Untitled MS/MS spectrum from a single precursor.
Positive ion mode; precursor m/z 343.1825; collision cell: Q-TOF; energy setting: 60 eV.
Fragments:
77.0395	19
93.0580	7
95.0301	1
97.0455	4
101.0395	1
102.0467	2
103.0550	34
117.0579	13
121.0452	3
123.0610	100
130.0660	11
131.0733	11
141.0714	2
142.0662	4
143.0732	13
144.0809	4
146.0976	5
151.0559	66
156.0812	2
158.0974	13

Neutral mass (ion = [M+H]+): 343.1825 - 1.0073 = 342.1752 Da.
Exam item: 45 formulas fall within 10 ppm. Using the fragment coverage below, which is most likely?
C13H23FN8S +0.5 ppm, 100%
C20H23FN2O2 +2.5 ppm, 100%
C13H20F2N8O +7.0 ppm, 100%
Spectrum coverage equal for C20H23FN2O2 and C13H23FN8S. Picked C20H23FN2O2, +2.5 ppm, RDBE 10.
Fragment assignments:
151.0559 C9H8FO+, loss of C11H16N2O
144.0809 C10H10N+, loss of C10H14FNO2
143.0732 C10H9N+, loss of C10H15FNO2
131.0733 C9H9N+, loss of C11H15FNO2
123.0610 C8H8F+, loss of C12H16N2O2
Observed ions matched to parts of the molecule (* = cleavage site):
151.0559 *C(=O)c1cc(C)c(F)c(C)c1
123.0610 *c1cc(C)c(F)c(C)c1
Correct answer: Cc1cc(C(=O)N2CCC(O)(Cc3ccccn3)CC2)cc(C)c1F with formula C20H23FN2O2
